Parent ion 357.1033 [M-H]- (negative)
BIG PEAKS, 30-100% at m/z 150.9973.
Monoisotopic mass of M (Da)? 358.1100
So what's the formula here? C17H18N4O3S
Can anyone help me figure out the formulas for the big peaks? 150.9973 C6H3N2OS-
Structural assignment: n1cn(CCC(=O)NCc2c(C)cc(C)[nH]c2=O)c(=O)c2ccsc12
Which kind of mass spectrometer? Bruker timsTOF Pro 2
CE: stepped 20/40/60 eV
CCS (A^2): 185.9
